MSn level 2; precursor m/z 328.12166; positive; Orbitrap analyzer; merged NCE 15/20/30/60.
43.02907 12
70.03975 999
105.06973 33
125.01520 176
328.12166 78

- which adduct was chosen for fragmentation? [M+H]+
- Which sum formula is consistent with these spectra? C18H18ClN3O
- Canonical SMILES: c1ccc(C(C)(O)C(Cc2ccc(Cl)cc2)n2cncn2)cc1
- So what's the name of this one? Brassinazole
